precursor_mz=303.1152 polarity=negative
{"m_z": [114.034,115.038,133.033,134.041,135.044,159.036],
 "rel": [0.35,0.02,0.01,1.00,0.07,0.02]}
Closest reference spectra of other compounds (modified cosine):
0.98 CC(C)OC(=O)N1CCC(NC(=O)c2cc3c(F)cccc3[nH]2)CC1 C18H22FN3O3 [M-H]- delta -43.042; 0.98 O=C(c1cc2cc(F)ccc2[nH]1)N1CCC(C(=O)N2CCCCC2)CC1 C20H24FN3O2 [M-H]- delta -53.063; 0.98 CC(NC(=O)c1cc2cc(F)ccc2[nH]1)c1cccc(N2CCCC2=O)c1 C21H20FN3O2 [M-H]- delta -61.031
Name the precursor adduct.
[M-H]-
Neutral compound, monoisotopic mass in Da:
304.1223
State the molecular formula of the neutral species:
C16H17FN2O3
Connectivity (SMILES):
CC1CCC(C(=O)O)CN1C(=O)c1cc2cc(F)ccc2[nH]1
Name:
1-(5-fluoro-1H-indole-2-carbonyl)-6-methylpiperidine-3-carboxylic acid
Instrument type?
Bruker timsTOF Pro 2
Energy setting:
60 eV
Collision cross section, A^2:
244.5
